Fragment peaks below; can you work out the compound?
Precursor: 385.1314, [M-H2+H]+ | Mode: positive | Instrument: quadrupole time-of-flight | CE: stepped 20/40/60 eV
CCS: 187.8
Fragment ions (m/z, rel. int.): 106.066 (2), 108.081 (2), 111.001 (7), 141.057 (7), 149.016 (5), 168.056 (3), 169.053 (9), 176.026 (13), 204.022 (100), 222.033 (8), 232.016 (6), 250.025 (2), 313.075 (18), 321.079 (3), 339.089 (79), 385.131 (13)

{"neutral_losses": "C2H6O (ethanol) to 339.089", "formula": "C21H23ClN2O3", "smiles": "CCOC1CC2(CCN(C(=O)c3cccc(Oc4ccc(Cl)cc4)n3)C2)C1", "name": "6-[6-(4-chlorophenoxy)pyridine-2-carbonyl]-2-ethoxy-6-azaspiro[3.4]octane"}
